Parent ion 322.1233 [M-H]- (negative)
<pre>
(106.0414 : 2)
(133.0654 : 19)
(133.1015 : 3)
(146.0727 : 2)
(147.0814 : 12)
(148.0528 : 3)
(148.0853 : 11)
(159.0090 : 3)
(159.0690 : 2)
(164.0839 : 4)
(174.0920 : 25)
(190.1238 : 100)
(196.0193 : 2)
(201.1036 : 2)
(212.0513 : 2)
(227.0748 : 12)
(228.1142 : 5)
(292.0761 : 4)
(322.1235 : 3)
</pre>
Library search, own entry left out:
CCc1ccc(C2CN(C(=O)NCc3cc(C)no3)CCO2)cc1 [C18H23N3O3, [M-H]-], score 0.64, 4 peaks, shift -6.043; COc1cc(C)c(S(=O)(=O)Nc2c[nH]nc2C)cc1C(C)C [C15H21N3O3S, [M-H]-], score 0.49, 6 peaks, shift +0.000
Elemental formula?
C15H21N3O3S
Tentative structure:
c1(NS(=O)(=O)c2cc(C)c(OC)cc2C(C)C)cnn(C)c1
Which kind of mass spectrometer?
Bruker timsTOF Pro 2
Collision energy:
40 eV
CCS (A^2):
177.9
